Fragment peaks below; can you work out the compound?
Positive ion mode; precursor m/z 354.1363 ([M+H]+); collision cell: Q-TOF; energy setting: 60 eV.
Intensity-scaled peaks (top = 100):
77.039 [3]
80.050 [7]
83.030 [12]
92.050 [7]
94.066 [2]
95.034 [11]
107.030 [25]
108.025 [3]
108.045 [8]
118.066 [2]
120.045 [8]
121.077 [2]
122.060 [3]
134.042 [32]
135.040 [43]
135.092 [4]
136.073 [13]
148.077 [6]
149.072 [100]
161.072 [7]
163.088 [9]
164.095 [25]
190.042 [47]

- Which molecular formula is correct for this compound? C18H16FN5O2
- Molecular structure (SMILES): CN1CCOc2ccc(NC(=O)c3cnn(-c4ccc(F)cc4)n3)cc21
